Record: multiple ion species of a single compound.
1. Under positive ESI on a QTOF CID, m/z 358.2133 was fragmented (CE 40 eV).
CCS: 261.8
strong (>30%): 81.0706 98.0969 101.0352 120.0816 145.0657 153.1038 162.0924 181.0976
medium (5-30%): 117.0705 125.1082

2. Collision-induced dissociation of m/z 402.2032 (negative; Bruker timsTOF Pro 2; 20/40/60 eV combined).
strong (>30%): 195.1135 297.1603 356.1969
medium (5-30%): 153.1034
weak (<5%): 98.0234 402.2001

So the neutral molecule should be 357.2060 from 358.2133 as [M+H]+; 357.2050 from 402.2032 as [M+HCOO]-.
Molecular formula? C20H27N3O3
Annotate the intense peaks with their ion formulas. from the [M+HCOO]- precursor, 356.1969 C20H26N3O3-, 297.1603 C18H21N2O2-, 195.1135 C10H15N2O2-, 153.1034 C8H13N2O-
Top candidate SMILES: C1C(=O)NC2CCCCC2N1C(=O)CC(NC(C)=O)c1ccc(C)cc1
